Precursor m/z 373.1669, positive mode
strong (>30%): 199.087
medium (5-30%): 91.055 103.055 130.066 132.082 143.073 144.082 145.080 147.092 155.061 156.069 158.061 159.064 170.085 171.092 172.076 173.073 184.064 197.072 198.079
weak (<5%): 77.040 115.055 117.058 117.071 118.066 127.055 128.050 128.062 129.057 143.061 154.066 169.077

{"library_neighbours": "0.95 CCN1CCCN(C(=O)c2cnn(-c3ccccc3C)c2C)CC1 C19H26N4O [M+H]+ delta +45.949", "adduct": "[M+H]+", "candidate_formulas": "C12H27ClFN6O2P (-2.5 ppm), C22H20N4O2 (+2.7 ppm), C16H22F2N4O4 (-3.5 ppm); 84 CHNOPSFCl formulas within 10 ppm", "formula": "C22H20N4O2", "fragments": "199.087 C12H11N2O+; 184.064 C11H8N2O+; 171.092 C11H11N2+; 156.069 C10H8N2+; 155.061 C10H7N2+; 132.082 C9H10N+; 130.066 C9H8N+; 91.055 C7H7+", "smiles": "Cc1ccccc1-n1ncc(C(=O)NCc2ncc(-c3ccccc3)o2)c1C", "instrument": "Bruker timsTOF Pro 2", "collision_energy": "60 eV", "ccs": "201.1"}
